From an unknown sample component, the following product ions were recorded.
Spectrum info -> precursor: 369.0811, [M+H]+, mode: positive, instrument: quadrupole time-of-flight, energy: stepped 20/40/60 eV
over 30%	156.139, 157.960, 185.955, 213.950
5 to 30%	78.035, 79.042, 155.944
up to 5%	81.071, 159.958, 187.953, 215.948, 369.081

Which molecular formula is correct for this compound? C16H21BrN2O3. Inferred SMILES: CCOC1CC2(CCN(C(=O)Cn3cc(Br)ccc3=O)C2)C1.
